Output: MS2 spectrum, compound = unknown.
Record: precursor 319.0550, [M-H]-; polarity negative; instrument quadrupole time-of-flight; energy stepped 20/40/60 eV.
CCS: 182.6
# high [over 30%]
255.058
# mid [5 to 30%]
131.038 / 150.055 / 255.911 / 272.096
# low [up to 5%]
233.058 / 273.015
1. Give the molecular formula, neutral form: C12H11F3N2O5
2. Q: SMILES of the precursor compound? O=C(O)c1ccc(C(=O)NC2CCN(CC(F)(F)F)C2=O)o1
